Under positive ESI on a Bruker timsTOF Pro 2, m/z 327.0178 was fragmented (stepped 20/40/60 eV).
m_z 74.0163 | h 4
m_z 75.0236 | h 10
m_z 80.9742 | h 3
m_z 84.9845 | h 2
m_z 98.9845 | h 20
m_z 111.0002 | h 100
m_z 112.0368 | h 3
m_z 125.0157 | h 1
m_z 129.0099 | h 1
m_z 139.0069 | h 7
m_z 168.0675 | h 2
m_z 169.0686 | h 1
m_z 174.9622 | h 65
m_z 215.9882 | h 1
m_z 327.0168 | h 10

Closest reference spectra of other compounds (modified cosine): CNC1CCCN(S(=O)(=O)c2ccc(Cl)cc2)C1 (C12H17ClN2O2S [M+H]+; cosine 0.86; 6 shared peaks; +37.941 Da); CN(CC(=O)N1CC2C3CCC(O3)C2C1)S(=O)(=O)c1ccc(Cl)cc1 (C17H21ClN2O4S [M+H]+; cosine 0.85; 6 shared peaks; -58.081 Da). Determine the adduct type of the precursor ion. [M+H]+. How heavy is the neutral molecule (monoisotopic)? 326.0104. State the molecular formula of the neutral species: C11H10ClF3N2O2S. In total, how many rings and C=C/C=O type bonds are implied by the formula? 6. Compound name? 4-chloro-N-(2-cyanoethyl)-N-(2,2,2-trifluoroethyl)benzene-1-sulfonamide. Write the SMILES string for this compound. N#CCCN(CC(F)(F)F)S(=O)(=O)c1ccc(Cl)cc1.
